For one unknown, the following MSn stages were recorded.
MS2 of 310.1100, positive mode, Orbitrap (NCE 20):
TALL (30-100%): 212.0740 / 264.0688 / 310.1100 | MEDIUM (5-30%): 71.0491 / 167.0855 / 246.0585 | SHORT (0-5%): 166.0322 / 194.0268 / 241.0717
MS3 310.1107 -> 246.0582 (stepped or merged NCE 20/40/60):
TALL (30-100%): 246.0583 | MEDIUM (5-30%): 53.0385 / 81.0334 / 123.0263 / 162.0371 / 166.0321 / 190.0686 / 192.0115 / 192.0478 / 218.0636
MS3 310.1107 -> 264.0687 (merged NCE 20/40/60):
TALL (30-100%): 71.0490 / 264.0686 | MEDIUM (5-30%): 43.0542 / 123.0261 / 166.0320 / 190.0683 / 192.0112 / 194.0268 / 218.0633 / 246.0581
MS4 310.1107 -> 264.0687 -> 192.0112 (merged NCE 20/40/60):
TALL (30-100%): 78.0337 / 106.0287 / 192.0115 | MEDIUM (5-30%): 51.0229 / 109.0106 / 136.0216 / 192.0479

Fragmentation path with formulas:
C15H20NO4S+ -(C2H8O2)-> C13H12NO2S+
C15H20NO4S+ -(C2H6O)-> C13H14NO3S+ -(C4H8O)-> C9H6NO2S+
Q: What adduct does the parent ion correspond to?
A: [M+H]+
Q: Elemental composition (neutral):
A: C15H19NO4S
Q: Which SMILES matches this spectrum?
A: CCOC(=O)c1c(NC(=O)C2CCCO2)sc2c1CCC2
